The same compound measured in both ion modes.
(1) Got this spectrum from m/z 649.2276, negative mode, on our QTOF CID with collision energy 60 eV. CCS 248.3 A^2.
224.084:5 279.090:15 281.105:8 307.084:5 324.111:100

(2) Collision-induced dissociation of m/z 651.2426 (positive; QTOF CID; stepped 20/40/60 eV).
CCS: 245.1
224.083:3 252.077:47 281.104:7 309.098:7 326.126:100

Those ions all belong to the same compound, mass 325.1174 from 649.2276 as [2M-H]-; 325.1177 from 651.2426 as [2M+H]+.
MolecularFormula: C16H15N5O3
Annotate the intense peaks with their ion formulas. from the [2M+H]+ precursor, 326.126 C16H16N5O3+; 309.098 C16H13N4O3+; 281.104 C15H13N4O2+; 252.077 C14H10N3O2+; 224.083 C13H10N3O+
SMILES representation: Cn1c(=O)[nH]c2ncc(-c3cccc(C(=O)NCC(N)=O)c3)cc21
